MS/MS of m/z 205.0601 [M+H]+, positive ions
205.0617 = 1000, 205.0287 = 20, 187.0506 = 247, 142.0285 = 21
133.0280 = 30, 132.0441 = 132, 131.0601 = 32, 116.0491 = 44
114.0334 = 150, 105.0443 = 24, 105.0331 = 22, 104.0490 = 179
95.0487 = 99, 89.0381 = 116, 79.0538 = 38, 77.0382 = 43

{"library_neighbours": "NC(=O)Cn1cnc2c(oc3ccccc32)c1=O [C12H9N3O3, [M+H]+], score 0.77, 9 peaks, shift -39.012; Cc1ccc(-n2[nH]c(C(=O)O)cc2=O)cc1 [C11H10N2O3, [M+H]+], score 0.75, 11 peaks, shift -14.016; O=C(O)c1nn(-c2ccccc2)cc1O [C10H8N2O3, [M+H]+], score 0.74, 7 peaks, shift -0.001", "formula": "C10H8N2O3", "fragments": "132.0441 C8H6NO+; 114.0334 C8H4N+; 104.0490 C7H6N+", "smiles": "O=C(O)C1=NNC(=O)C1c1ccccc1", "name": "5-oxo-4-phenyl-4,5-dihydro-1H-pyrazole-3-carboxylic acid", "instrument": "Orbitrap ID-X", "collision_energy": "NCE 15/20/45/60 merged"}
